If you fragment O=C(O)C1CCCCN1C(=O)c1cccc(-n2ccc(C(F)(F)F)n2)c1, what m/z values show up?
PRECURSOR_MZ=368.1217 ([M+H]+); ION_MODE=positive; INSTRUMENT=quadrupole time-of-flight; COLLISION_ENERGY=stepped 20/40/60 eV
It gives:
239.0437 (999, C11H6F3N2O+), 211.0486 (417, C10H6F3N2+), 322.1166 (295, C16H15F3N3O+), 191.0424 (275), 368.1229 (99, C17H17F3N3O3+), 84.0820 (80, C5H10N+), 142.0534 (60)
